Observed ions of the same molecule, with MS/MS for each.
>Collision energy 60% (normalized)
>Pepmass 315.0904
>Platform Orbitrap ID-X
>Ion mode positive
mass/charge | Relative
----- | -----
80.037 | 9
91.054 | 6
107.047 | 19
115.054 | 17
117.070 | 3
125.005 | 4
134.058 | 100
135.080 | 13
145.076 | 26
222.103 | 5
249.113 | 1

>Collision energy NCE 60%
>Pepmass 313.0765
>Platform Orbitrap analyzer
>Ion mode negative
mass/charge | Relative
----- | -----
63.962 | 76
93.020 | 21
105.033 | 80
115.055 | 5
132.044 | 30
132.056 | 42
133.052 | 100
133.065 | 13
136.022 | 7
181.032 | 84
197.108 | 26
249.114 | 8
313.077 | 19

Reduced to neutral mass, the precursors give 314.0831 from 315.0904 as [M+H]+, 314.0838 from 313.0765 as [M-H]-.
Q: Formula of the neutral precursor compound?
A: C15H14N4O2S
Q: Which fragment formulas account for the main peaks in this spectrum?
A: from the [M-H]- precursor, 181.032 C9H9O2S-, 136.022 C7H6NS-, 133.052 C6H5N4-, 132.044 C6H4N4-, 63.962 O2S-
Q: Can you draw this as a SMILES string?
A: O=S(=O)(Nc1cccn2cnnc12)c1ccc2c(c1)CCC2
Q: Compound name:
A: N-{[1,2,4]TRIAZOLO[4,3-A]PYRIDIN-8-YL}-2,3-DIHYDRO-1H-INDENE-5-SULFONAMIDE
